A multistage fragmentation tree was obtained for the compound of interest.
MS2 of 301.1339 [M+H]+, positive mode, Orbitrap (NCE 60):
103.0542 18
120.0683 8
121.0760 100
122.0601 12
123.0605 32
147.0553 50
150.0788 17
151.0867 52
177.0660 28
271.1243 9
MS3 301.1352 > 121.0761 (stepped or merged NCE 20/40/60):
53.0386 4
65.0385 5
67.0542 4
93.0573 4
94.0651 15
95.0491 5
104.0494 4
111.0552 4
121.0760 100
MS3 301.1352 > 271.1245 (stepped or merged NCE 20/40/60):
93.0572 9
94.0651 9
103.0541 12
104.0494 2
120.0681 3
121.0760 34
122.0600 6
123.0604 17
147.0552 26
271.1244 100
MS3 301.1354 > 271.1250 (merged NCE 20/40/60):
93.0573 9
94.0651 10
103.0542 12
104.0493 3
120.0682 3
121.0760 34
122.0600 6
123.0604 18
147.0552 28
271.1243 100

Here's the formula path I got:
C17H18FN2O2+ -(C10H9FO2)-> C7H9N2+
C17H18FN2O2+ -(CH2O)-> C16H16FN2O+
C17H18FN2O2+ -(CH2O)-> C16H16FN2O+
FORMULA	C17H17FN2O2
SMILES	CC(C(=O)Nc1cnc2c(c1)COCC2)c1cccc(F)c1
